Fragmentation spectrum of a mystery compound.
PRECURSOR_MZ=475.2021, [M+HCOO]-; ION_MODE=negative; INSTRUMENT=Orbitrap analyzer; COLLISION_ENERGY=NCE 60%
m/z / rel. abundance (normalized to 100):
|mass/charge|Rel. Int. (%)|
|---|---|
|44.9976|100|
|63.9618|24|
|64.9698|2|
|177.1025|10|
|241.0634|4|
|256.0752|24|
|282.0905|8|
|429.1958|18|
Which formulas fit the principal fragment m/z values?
429.1958 C22H29N4O3S-; 282.0905 C12H16N3O3S-; 256.0752 C10H14N3O3S-; 177.1025 C10H13N2O-; 63.9618 O2S-
Peak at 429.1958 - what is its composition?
C22H29N4O3S-
So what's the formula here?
C22H30N4O3S
Present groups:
lactam, tertiary amine, sulfonamide, benzene ring, piperidine
Molecular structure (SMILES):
CCN1CCCn2cc(S(=O)(=O)NC3CCN(Cc4ccccc4)CC3)cc2C1=O
Known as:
N-(1-BENZYLPIPERIDIN-4-YL)-2-ETHYL-1-OXO-1H,2H,3H,4H,5H-PYRROLO[1,2-A][1,4]DIAZEPINE-8-SULFONAMIDE
